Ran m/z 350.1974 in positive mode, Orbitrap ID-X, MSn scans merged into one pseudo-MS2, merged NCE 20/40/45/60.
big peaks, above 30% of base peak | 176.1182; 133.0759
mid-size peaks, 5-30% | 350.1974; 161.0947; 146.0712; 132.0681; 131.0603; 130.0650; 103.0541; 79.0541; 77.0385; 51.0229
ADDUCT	[M+H]+
FORMULA	C20H23N5O
FRAGMENTS	176.1182 C10H14N3+; 161.0947 C9H11N3+; 133.0759 C8H9N2+; 132.0681 C8H8N2+; 131.0603 C8H7N2+
DIAGNOSTIC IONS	77.0385 = phenyl
SMILES	CN(C)c1ncc2c(n1)CCC(NC(=O)Cn1ccc3ccccc31)C2
